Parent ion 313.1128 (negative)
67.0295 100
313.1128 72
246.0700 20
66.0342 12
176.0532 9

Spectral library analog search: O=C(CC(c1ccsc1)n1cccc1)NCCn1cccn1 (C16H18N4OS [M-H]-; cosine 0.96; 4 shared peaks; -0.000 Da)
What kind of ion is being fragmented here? [M-H]-
Which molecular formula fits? C16H18N4OS
Annotate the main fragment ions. 246.0700 C12H12N3OS-, 176.0532 C10H10NS-, 67.0295 C3H3N2-, 66.0342 C4H4N-
Key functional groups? amide, thiophene, imidazole
Enter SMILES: C(=O)(CC(c1ccsc1)n1cccc1)NCCn1ccnc1
Compound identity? EiM08-39310
Which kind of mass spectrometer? Orbitrap ID-X
Energy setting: NCE 20%
